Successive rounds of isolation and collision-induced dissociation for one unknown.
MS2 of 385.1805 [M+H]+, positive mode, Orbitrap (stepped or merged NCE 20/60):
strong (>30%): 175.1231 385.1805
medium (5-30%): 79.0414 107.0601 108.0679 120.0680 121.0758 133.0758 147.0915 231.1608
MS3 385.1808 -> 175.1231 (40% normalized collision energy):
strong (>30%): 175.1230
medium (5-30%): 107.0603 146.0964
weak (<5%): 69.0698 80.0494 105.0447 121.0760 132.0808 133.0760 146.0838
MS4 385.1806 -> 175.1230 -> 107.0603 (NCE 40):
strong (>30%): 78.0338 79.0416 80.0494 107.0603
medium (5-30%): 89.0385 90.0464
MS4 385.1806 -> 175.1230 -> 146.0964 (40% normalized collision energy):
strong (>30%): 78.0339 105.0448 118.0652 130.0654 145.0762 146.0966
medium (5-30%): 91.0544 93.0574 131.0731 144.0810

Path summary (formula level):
C19H25N6OS+ -(C8H10N4OS)-> C11H15N2+ -(C5H8)-> C6H7N2+
C19H25N6OS+ -(C8H10N4OS)-> C11H15N2+ -(CH3N)-> C10H12N+
Best-fit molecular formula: C19H24N6OS
Output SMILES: c1cnccc1N1CCC(CN(C)c2nn3c(=O)cc(CC)nc3s2)CC1
